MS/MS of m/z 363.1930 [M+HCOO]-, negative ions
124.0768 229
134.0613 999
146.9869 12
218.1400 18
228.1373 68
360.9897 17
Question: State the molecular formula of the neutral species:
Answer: C18H26N2O3
Question: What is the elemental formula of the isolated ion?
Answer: C19H27N2O5-
Question: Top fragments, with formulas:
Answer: 228.1373 C15H18NO-, 134.0613 C8H8NO-, 124.0768 C7H10NO-
Question: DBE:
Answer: 7
Question: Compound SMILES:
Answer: CNC(=O)c1cccc(C(=O)NCC2(CCOC)CCCC2)c1
Question: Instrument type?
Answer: Bruker timsTOF Pro 2
Question: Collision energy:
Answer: 60 eV
Question: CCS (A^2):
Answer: 189.4
